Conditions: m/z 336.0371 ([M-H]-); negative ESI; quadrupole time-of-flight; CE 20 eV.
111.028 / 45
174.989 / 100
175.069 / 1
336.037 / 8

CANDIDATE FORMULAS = C15H15NO4S2 (+0.4 ppm), C14H11NO9 (+3.0 ppm), C8H12F5N5S2 (-3.1 ppm), C9H15ClF3N3O3S (-9.2 ppm); 97 CHNOPSFCl formulas within 10 ppm
FORMULA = C15H15NO4S2
PRECURSOR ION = C15H14NO4S2-
FRAGMENTS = 174.989 C6H7O2S2-; 111.028 C6H7S-
SMILES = Cc1cc(S(=O)(=O)N2c3ccccc3CC2C(=O)O)sc1C
NAME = 1-[(4,5-dimethylthiophen-2-yl)sulfonyl]-2,3-dihydro-1H-indole-2-carboxylic acid
